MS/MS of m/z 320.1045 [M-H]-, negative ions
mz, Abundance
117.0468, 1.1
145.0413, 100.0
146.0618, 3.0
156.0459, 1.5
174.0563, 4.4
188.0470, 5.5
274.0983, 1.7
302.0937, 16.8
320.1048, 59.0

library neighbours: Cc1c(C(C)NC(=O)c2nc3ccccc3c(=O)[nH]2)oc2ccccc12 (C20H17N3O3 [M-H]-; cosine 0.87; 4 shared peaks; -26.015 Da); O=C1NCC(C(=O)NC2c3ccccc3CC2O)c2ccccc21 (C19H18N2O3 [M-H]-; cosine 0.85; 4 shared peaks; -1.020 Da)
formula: C18H15N3O3
neutral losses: H2O (water) to 302.0937
smiles: O=C(NC1c2ccccc2CC1O)c1nc2ccccc2c(=O)[nH]1
instrument: Bruker timsTOF Pro 2
collision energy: stepped 20/40/60 eV
ccs: 180.6
